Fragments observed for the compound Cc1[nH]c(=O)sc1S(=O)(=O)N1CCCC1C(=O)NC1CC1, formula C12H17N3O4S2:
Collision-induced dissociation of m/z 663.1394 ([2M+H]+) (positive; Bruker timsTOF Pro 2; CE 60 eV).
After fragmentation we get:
# ProductMz;Height
155.119;999
247.021;320
70.067;317
114.002;223
177.964;151
123.093;67
183.058;57
